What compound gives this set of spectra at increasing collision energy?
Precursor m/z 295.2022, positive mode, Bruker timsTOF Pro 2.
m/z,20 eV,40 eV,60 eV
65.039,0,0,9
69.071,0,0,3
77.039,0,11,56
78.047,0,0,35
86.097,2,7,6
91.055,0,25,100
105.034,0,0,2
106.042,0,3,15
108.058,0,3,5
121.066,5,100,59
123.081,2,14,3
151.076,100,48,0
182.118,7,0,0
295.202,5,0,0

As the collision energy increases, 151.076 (C9H11O2+) gives way to 91.055 (C7H7+) as the dominant ion.
{"adduct": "[M+H]+", "fragments": "151.076 C9H11O2+; 123.081 C8H11O+; 121.066 C8H9O+; 106.042 C7H6O+; 91.055 C7H7+; 78.047 C6H6+; 77.039 C6H5+", "formula": "C16H26N2O3", "smiles": "COc1ccc(OC)c(CN(C)C(=O)C(N)C(C)(C)C)c1"}
